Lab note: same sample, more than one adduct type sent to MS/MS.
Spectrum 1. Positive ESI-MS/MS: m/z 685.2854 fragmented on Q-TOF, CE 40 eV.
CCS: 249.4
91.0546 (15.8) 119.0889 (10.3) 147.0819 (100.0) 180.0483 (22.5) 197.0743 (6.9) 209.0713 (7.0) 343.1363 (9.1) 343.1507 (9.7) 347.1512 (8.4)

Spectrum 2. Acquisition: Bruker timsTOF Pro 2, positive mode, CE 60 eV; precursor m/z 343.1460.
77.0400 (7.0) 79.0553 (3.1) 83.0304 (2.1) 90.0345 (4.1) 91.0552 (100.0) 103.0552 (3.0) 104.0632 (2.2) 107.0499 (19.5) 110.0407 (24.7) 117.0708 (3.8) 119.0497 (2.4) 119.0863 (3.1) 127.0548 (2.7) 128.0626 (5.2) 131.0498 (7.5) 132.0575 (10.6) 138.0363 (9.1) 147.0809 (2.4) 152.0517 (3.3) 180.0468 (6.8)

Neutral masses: 342.1391 from 685.2854 as [2M+H]+, 342.1387 from 343.1460 as [M+H]+.
1. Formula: C19H19FN2O3
2. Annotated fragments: from the [M+H]+ precursor, 180.0468 C9H7FNO2+, 138.0363 C7H5FNO+, 132.0575 C9H8O+, 128.0626 C10H8+, 110.0407 C6H5FN+
3. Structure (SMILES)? C=CCOc1ccccc1CNC(=O)c1ccc(F)c(NC(C)=O)c1
